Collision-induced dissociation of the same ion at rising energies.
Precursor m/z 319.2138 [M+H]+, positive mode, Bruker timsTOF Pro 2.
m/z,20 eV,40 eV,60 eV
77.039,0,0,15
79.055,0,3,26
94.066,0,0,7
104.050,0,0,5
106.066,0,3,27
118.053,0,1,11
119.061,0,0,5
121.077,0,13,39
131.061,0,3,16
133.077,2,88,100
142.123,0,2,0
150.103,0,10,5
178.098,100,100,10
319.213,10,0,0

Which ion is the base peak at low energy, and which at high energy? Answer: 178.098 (C9H12N3O+) and 133.077 (C8H9N2+), respectively.
Q: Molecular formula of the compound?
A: C17H26N4O2
Q: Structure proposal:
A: c12nn(CC(N)=O)cc1CCCC2NC(=O)C1CCC(C)CC1
